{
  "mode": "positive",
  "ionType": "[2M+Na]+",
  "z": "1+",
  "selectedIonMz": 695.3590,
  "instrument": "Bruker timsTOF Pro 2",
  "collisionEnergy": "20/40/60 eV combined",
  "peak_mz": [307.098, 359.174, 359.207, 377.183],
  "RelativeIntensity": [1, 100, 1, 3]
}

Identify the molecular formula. C21H24N2O2
